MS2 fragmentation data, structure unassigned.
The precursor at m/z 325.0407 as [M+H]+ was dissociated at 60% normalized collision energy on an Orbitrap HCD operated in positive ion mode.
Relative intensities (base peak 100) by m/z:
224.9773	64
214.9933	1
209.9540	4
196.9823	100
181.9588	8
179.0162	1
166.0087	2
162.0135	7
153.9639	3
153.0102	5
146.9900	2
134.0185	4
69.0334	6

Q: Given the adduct [M+H]+, what is the neutral mass? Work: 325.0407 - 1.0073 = 324.0334 Da.
Elemental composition C14H13ClN2O3S (-0.4 ppm, RDBE 9), picked from 55 formulas within 5 ppm.
Fragments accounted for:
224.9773 C10H6ClO2S+, loss of C4H8N2O
209.9540 C9H3ClO2S+, loss of C5H11N2O
196.9823 C9H6ClOS+, loss of C5H8N2O2
181.9588 C8H3ClOS+, loss of C6H11N2O2
134.0185 C8H6S+, loss of C6H8ClN2O3
69.0334 C4H5O+, loss of C10H9ClN2O2S
The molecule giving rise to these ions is COc1ccc2c(Cl)c(C(=O)NNC(=O)C3CC3)sc2c1 (C14H13ClN2O3S).
What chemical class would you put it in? 1-benzothiophenes
